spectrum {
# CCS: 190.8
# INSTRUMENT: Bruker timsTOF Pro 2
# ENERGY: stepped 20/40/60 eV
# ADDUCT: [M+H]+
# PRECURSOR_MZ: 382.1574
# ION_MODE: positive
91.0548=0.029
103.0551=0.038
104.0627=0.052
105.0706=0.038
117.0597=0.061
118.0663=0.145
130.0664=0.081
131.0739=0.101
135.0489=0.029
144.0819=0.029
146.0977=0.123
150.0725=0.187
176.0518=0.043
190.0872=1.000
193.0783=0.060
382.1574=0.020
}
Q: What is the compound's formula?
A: C21H20FN3O3
Q: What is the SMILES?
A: Cc1c(F)ccc2[nH]c(C(=O)NC(C)c3cccc(N4CCOC4=O)c3)cc12
Q: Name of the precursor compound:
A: 5-fluoro-4-methyl-N-{1-[3-(2-oxo-1,3-oxazolidin-3-yl)phenyl]ethyl}-1H-indole-2-carboxamide
